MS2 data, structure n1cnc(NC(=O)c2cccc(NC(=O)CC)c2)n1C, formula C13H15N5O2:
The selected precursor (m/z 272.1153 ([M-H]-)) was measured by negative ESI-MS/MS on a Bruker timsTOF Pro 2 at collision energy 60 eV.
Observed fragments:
Intense: 72.046	92.051	109.016	117.045	159.044	160.051 | Moderate: 90.035	91.043	116.037	132.032	147.068	216.077
Ion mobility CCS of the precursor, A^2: 169.8
